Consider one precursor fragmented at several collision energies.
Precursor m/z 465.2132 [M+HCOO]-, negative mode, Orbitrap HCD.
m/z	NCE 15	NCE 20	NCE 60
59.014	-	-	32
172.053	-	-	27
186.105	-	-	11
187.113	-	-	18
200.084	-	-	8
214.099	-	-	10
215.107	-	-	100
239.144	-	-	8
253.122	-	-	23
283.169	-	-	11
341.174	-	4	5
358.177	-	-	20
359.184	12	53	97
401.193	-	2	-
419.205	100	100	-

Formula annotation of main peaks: 359.184 C21H27O5-, 358.177 C21H26O5-, 283.169 C19H23O2-, 253.122 C17H17O2-, 215.107 C14H15O2-, 187.113 C13H15O-, 186.105 C13H14O-, 172.053 C11H8O2-. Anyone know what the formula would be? C23H32O7. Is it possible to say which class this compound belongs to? Diterpenoids. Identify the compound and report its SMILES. COC(=O)C1(C)CCC(O)C2(C)c3cc(O)c(C(C)C)cc3C(O)C(OC(C)=O)C12.
